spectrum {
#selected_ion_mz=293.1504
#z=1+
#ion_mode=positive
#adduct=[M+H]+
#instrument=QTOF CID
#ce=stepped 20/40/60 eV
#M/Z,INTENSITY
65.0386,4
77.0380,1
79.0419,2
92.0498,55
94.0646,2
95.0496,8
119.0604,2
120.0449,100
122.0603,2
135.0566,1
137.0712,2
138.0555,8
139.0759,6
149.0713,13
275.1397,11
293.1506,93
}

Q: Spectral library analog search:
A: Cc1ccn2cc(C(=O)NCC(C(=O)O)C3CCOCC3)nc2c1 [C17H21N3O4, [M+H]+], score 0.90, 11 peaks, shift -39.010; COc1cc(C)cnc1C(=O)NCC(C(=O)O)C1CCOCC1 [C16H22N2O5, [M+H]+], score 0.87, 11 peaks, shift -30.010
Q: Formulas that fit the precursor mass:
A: C15H20N2O4 (+2.8 ppm), C14H25ClO4 (-3.5 ppm), C13H25FN2S2 (-4.1 ppm), C15H20F4O (-6.5 ppm), C6H19F3N8S (+8.8 ppm); 24 CHNOPSFCl formulas within 10 ppm
Q: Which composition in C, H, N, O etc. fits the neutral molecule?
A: C15H20N2O4
Q: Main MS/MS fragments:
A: 275.1397 C15H19N2O3+, 149.0713 C8H9N2O+, 138.0555 C7H8NO2+, 120.0449 C7H6NO+, 92.0498 C6H6N+
Q: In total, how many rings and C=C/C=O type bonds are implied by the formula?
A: 7
Q: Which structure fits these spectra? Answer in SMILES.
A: Cc1ccncc1C(=O)NCC(C(=O)O)C1CCOCC1
